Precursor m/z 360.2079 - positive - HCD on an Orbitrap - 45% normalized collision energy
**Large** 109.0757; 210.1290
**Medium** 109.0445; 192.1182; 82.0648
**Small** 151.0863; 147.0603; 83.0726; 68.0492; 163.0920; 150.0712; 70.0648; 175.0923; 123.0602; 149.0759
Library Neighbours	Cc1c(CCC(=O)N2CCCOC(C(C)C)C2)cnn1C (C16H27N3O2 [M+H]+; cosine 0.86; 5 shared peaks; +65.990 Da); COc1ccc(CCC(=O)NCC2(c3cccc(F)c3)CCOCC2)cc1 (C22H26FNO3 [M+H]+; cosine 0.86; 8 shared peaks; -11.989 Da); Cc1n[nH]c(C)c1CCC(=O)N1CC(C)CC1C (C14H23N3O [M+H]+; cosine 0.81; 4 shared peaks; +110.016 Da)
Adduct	[M+H]+
Neutral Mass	359.2009
Candidate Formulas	C20H26FN3O2 (-0.8 ppm), C15H27ClFN7 (+1.6 ppm), C13H26FN9S (-2.7 ppm); 19 CHNOPSFCl formulas within 5 ppm
Formula	C20H26FN3O2
Fragments	210.1290 C12H17FNO+; 192.1182 C12H15FN+; 109.0757 C6H9N2+; 109.0445 C7H6F+; 82.0648 C5H8N+
Groups	amide, alcohol, benzene ring, pyrrolidine, pyrazole, aryl fluoride
Smiles	Cc1n[nH]c(C)c1CCC(=O)N1CCC(CO)(Cc2ccc(F)cc2)C1
